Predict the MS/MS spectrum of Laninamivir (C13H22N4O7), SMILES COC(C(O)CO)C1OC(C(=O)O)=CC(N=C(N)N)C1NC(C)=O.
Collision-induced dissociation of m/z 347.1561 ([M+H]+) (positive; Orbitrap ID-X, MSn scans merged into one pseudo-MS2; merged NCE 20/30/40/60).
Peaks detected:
big peaks (above 30% of base peak): [60.0555 [CH6N3+] / 121.0283 [C7H5O2+]]
mid-size peaks (5-30%): [43.0290 [CH3N2+] / 55.0177 [C3H3O+] / 65.0385 [C5H5+] / 67.0541 [C5H7+] / 95.0126 [C5H3O2+] / 111.0439 [C6H7O2+] / 139.0389 [C7H7O3+] / 151.0388 [C8H7O3+] / 167.0339 [C8H7O4+] / 211.0600 [C10H11O5+] / 288.1076 [C12H18NO7+] / 347.1555 [C13H23N4O7+]]
small peaks (below 5%): [95.0490 [C6H7O+] / 197.0443 [C9H9O5+]]
